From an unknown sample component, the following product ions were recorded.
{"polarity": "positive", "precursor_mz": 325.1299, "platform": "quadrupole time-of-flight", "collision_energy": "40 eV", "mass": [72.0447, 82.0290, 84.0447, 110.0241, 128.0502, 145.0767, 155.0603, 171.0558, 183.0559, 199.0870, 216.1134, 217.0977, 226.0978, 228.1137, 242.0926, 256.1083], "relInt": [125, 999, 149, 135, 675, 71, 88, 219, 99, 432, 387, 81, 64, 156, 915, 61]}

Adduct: [M+H]+
Formula: C17H16N4O3
Groups: amide; benzene ring; pyridine
Smiles: CCNC(=O)c1cc(NC(=O)c2cc(C)no2)nc2ccccc12
